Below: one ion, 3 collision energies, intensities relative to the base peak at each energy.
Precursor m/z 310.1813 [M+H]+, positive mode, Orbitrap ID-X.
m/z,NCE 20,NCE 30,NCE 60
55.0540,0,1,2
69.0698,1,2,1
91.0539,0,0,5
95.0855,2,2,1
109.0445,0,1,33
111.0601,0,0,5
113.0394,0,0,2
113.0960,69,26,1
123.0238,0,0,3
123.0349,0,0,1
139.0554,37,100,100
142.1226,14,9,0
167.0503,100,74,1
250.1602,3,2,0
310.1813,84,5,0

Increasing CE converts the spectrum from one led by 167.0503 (C9H8FO2+) to one led by 139.0554 (C8H8FO+).
Annotate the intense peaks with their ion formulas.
167.0503 C9H8FO2+, 142.1226 C8H16NO+, 139.0554 C8H8FO+, 113.0960 C7H13O+, 109.0445 C7H6F+
Which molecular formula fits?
C17H24FNO3
Output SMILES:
COC(=O)C(c1ccc(F)cc1)N(C)CCC1CCOCC1
